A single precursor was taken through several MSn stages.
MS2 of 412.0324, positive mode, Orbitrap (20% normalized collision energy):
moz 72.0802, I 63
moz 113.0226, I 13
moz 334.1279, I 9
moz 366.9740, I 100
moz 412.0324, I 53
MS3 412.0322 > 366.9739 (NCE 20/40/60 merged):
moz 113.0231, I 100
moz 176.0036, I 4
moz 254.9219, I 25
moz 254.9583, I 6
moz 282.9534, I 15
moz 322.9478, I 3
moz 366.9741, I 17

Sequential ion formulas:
C16H19BrN3O3S+ -(C2H7N)-> C14H12BrN2O3S+
adduct: [M+H]+
formula: C16H18BrN3O3S
smiles: CN(C)CCN(C(=O)C1=COCCO1)c1nc2ccc(Br)cc2s1
